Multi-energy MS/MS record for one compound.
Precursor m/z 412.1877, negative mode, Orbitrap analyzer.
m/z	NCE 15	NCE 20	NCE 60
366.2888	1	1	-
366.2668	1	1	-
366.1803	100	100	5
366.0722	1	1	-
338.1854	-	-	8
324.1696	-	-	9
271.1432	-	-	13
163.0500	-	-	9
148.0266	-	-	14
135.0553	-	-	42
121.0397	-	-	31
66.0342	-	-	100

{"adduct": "[M+HCOO]-", "fragments": "271.1432 C16H19N2O2-, 135.0553 C7H7N2O-, 121.0397 C6H5N2O-, 66.0342 C4H4N-", "formula": "C21H25N3O3", "smiles": "O=C(CC1(Cn2cccc2)CCCCC1)Nc1ccc2c(c1)OCC(=O)N2", "name": "N-(3-oxo-3,4-dihydro-2H-1,4-benzoxazin-7-yl)-2-[1-(1H-pyrrol-1-ylmethyl)cyclohexyl]acetamide"}
